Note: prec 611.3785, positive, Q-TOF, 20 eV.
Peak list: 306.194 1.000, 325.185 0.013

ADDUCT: [2M+H]+
NEUTRAL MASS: 305.1852
FORMULA: C15H23N5O2
